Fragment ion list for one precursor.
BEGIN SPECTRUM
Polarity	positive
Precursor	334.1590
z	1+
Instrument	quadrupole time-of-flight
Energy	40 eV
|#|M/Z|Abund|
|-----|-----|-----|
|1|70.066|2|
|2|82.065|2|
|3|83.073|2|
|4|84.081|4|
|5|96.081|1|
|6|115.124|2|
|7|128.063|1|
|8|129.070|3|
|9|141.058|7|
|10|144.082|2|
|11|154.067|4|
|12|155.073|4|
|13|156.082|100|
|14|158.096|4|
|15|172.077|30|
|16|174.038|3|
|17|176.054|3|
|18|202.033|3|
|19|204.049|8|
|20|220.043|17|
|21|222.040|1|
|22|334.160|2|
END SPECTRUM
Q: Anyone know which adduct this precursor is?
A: [M+H]+
Q: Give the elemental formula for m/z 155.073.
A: C11H9N+
Q: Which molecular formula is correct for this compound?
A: C17H23N3O2S
Q: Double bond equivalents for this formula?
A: 8
Q: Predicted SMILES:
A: n1cccc2c(C)cc(C)c(S(=O)(=O)N3CCC(CNC)C3)c12
Q: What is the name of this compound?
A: ({1-[(5,7-dimethylquinolin-8-yl)sulfonyl]pyrrolidin-3-yl}methyl)(methyl)amine
